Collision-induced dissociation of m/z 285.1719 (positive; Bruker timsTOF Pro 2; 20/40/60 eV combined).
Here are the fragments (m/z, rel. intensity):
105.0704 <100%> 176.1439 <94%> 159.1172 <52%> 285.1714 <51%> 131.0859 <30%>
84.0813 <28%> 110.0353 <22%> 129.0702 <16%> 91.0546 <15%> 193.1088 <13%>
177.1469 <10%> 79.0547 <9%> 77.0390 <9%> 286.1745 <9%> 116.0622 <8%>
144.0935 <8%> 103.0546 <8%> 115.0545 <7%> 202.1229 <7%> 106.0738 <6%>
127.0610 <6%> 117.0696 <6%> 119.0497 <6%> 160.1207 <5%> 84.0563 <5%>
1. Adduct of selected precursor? [M+H]+
2. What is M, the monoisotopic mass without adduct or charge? 284.1637
3. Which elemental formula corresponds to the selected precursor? C16H21N4O+
4. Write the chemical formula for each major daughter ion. 176.1439 C12H18N+, 159.1172 C12H15+, 105.0704 C8H9+
5. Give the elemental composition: C16H20N4O
6. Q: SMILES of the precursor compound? Cc1ccc(C2CCCCN2C(=O)Nc2cn[nH]c2)cc1
